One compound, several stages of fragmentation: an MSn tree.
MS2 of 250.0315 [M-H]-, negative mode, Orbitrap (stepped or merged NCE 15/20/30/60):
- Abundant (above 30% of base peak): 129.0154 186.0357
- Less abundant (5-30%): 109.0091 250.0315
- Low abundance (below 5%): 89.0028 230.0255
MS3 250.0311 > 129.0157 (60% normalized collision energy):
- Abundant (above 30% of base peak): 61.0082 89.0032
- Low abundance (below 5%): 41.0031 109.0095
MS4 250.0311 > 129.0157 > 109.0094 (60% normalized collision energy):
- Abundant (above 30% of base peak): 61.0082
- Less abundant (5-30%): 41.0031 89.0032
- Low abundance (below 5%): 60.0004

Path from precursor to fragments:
C12H6F2NO3- -(C6H3NO2)-> C6H3F2O- -(FH)-> C6H2FO-
Q: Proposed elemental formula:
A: C12H7F2NO3
Q: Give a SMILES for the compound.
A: c1(Oc2cc(C(=O)O)ccn2)ccc(F)cc1F
